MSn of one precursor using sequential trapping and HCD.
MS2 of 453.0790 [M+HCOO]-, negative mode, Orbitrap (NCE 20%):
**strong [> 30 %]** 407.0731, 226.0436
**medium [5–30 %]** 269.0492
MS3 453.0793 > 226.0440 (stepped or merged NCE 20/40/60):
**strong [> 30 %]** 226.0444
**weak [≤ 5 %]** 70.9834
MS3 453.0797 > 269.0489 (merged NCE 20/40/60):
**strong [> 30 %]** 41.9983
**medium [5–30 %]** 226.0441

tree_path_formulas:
C22H18ClN4O3S- -(C10H10ClNO3)-> C12H8N3S-
Which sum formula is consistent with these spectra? C21H17ClN4OS. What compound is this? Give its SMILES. Nc1c(C(=O)NCCc2ccc(Cl)cc2)sc2nc(-c3ccncc3)ccc12.
